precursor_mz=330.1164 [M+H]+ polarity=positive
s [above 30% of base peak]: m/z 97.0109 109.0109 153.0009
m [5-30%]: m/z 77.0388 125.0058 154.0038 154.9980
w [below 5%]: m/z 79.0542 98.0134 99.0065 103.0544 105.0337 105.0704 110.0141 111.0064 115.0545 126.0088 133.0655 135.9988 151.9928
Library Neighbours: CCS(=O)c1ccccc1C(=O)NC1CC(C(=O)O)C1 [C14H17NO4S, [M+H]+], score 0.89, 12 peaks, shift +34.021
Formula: C18H19NO3S
Diagnostic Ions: 105.0337 = benzoyl; 77.0388 = phenyl
Groups: amide, alcohol, benzene ring
Smiles: CCS(=O)c1ccccc1C(=O)NC1c2ccccc2CC1O
Instrument: Bruker timsTOF Pro 2
Collision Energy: 60 eV
Ccs: 173.4
